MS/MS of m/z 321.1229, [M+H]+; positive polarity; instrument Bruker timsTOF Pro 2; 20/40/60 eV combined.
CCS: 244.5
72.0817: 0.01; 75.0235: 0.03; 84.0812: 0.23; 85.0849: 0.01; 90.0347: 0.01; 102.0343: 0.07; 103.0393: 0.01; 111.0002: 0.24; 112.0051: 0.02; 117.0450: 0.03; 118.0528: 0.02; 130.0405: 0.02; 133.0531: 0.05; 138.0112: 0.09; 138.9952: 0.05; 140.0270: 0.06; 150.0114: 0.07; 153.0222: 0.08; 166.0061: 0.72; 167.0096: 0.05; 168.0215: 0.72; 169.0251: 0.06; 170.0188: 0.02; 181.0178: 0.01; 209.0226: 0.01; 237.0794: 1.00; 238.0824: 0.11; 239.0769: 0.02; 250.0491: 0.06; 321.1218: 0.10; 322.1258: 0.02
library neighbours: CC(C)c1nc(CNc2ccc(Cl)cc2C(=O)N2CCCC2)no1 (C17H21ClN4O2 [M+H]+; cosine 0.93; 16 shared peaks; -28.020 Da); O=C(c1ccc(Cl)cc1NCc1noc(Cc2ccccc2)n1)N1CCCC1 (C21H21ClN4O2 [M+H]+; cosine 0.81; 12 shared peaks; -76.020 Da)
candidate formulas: C16H20ClF3O (+0.5 ppm), C14H17ClN6O (+1.2 ppm), C14H25ClN2S2 (+2.7 ppm), C12H22ClN4O2P (-4.0 ppm), C13H21ClN2O5 (+5.4 ppm); 59 CHNOPSFCl formulas within 10 ppm
formula: C14H17ClN6O
precursor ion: C14H18ClN6O+
fragments: 237.0794 C12H14ClN2O+, 168.0215 C8H7ClNO+, 166.0061 C8H5ClNO+
smiles: Cn1nnnc1CNc1ccc(Cl)cc1C(=O)N1CCCC1
